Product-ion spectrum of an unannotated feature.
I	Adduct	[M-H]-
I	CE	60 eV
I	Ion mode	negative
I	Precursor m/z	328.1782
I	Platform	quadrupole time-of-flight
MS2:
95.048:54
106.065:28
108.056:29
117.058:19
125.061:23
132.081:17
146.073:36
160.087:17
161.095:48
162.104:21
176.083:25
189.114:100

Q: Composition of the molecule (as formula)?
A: C17H23N5O2
Q: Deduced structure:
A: COCc1n[nH]c(C2CN(C(=O)c3cccn3C)CC2C2CC2)n1
